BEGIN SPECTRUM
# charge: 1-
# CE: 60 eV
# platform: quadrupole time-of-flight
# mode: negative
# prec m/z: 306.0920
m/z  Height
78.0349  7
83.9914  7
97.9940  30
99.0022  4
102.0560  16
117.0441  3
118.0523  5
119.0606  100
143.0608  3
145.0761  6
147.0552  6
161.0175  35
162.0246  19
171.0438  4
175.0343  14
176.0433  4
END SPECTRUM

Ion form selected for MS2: [M-H]-
neutral_monoisotopic_mass: 307.0991
Molecular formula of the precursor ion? C14H16N3O3S-
Assign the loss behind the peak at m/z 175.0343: C5H9NO3
From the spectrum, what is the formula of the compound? C14H17N3O3S
Report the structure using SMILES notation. Cc1cc(C(=O)NC(C)(C)C(=O)O)c(C)n1-c1nccs1
